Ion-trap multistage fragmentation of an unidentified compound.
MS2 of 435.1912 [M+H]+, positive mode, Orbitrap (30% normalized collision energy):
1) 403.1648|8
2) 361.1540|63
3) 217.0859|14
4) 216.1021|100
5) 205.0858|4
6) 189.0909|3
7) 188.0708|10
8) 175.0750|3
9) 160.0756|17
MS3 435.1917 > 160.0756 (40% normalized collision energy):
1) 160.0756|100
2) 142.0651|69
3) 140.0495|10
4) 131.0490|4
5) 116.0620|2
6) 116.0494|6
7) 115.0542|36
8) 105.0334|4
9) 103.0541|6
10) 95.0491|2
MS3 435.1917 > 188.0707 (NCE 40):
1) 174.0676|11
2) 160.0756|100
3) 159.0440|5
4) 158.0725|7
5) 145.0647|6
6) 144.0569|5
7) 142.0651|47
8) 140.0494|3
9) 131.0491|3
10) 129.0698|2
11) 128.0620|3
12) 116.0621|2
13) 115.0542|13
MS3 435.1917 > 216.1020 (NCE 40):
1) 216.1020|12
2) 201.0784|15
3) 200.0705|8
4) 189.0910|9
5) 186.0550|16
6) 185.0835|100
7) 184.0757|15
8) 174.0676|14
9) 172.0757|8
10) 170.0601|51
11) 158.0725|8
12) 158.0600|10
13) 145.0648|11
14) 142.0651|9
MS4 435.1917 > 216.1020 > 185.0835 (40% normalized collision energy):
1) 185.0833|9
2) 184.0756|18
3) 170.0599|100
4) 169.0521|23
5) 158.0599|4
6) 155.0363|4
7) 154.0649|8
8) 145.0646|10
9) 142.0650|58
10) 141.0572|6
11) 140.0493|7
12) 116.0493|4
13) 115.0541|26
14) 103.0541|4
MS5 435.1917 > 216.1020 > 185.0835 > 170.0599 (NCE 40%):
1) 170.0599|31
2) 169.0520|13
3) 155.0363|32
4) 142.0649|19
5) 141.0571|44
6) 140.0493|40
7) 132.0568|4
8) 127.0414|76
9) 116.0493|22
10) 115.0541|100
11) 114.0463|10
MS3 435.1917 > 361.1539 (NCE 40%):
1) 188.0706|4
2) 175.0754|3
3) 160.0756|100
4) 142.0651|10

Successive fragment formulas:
C25H27N2O5+ -(C15H17NO4)-> C10H10NO+
C25H27N2O5+ -(C14H17NO3)-> C11H10NO2+
C25H27N2O5+ -(C12H13NO3)-> C13H14NO2+ -(CH3O)-> C12H11NO+ -(CH3)-> C11H8NO+
C25H27N2O5+ -(C3H6O2)-> C22H21N2O3+
1. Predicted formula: C25H26N2O5
2. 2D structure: COC(=O)CC1c2cc(OC)c(OC)cc2CCN1C(=O)c1cc(C)c2ccccc2n1
